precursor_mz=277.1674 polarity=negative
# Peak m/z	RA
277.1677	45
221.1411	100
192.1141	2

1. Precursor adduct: [M-H]-
2. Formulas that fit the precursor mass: C14H22N4O2 (+1.4 ppm), C12H27N2O3P (-4.5 ppm), C9H23ClN8 (+4.5 ppm); 7 CHNOPSFCl formulas within 10 ppm
3. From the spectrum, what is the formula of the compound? C14H22N4O2
4. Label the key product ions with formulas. 221.1411 C11H17N4O-
5. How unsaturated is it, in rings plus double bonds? 6
6. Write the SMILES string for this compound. CCC(=O)N1CCC(C(=O)Nc2cn(C)nc2CC)C1
7. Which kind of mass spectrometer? Bruker timsTOF Pro 2
8. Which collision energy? 20 eV
9. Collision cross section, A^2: 174.9
